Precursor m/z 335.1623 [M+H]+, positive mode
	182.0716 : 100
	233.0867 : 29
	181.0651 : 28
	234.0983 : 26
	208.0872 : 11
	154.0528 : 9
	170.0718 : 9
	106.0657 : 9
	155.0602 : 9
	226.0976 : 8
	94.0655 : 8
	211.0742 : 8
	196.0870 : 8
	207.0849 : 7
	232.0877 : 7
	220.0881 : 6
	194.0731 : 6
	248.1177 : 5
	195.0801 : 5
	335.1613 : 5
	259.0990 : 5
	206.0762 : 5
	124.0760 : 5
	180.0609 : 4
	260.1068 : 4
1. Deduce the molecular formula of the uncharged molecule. C18H18N6O
2. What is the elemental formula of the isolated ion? C18H19N6O+
3. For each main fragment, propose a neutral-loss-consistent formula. 232.0877 C15H10N3+; 226.0976 C13H12N3O+; 208.0872 C13H10N3+; 196.0870 C12H10N3+; 182.0716 C11H8N3+; 170.0718 C10H8N3+; 155.0602 C10H7N2+; 154.0528 C10H6N2+
4. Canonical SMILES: COC1CN(c2c(C#N)cnc3ccccc23)CC1c1cn(C)nn1
5. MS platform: Bruker timsTOF Pro 2
6. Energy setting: 40 eV
7. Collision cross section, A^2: 181.2
